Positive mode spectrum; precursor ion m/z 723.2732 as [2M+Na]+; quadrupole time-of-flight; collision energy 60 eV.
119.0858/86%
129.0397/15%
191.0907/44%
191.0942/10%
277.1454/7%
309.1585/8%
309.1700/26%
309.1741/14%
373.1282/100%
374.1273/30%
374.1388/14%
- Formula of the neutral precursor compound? C16H22N4O3S
- Main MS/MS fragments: 191.0907 C7H12N4NaO+; 119.0858 C9H11+
- Any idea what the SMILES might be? COC1CN(S(=O)(=O)Cc2ccc(C)c(C)c2)CC1c1c[nH]nn1
